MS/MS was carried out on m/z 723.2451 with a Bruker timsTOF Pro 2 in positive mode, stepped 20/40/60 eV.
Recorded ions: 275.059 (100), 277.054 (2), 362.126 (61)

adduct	[2M+H]+
formula	C18H20ClN3O3
fragments	362.126 C18H21ClN3O3+, 275.059 C14H12ClN2O2+
rdbe	10
smiles	Cn1ccc(CNc2ccc(C(=O)N3CCOCC3)c(Cl)c2)cc1=O
name	4-({[3-chloro-4-(morpholine-4-carbonyl)phenyl]amino}methyl)-1-methyl-1,2-dihydropyridin-2-one
